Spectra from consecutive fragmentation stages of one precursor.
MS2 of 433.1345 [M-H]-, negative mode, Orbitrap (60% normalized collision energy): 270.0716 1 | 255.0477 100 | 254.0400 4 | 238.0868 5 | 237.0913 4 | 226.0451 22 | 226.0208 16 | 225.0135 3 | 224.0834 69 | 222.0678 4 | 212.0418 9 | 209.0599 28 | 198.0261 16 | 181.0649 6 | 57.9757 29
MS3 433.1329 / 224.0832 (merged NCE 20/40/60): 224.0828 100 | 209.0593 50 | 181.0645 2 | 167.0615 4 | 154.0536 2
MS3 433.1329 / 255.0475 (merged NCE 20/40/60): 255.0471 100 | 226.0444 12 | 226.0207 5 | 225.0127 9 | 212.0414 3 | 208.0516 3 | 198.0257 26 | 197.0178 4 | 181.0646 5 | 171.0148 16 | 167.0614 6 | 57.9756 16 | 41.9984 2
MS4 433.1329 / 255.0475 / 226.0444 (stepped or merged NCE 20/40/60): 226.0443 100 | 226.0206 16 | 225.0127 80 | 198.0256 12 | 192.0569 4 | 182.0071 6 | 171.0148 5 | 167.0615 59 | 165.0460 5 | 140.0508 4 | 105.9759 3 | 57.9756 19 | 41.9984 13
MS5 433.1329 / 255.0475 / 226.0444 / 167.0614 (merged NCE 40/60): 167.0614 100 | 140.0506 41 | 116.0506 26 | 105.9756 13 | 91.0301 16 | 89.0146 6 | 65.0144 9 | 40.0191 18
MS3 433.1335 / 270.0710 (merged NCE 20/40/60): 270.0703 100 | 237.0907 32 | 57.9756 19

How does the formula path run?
C23H21N4O3S-, minus C10H11NO2S gives C13H10N3O-
C23H21N4O3S-, minus C9H9NO2 gives C14H12N3OS-
- What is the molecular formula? C23H22N4O3S
- Putative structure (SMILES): COc1ccccc1CNC(=O)CSc1nc2c(-c3ccccc3)c[nH]c2c(=O)n1C
